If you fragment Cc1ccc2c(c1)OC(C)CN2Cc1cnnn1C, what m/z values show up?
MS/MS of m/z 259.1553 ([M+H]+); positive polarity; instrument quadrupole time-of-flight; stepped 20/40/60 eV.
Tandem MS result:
107.050 7
134.061 18
148.076 18
161.084 6
163.100 10
176.108 100
259.156 25
Ion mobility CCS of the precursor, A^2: 163.3
